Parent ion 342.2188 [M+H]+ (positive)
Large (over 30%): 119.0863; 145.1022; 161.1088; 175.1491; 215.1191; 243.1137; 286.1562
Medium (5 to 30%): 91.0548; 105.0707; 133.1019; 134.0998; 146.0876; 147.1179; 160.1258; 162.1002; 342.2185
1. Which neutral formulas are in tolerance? C12H29ClFN7O (+2.7 ppm), C20H27N3O2 (+3.5 ppm), C13H24FN9O (+8.0 ppm); 28 CHNOPSFCl formulas within 10 ppm
2. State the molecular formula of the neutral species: C20H27N3O2
3. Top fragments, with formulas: 286.1562 C16H20N3O2+; 243.1137 C14H15N2O2+; 175.1491 C13H19+
4. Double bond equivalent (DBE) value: 9
5. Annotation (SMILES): c1(Cc2noc(C3CC(=O)N(C)C3)n2)c(C)cc(C(C)(C)C)cc1C
6. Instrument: Bruker timsTOF Pro 2
7. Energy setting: 20/40/60 eV combined
8. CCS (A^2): 188.5
